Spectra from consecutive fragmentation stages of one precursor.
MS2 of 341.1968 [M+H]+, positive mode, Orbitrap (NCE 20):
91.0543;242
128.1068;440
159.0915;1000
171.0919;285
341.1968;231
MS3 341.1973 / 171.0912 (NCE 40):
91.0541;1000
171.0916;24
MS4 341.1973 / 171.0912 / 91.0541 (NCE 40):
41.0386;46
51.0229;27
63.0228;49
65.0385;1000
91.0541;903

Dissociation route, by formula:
C19H25N4O2+, minus C8H14N2O2 gives C11H11N2+, minus C4H4N2 gives C7H7+
Question: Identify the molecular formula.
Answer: C19H24N4O2
Question: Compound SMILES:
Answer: O=C(NCc1cnn(Cc2ccccc2)c1)N1CCOCC2(CC2)C1
Question: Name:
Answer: N-[(1-benzyl-1H-pyrazol-4-yl)methyl]-5-oxa-8-azaspiro[2.6]nonane-8-carboxamide
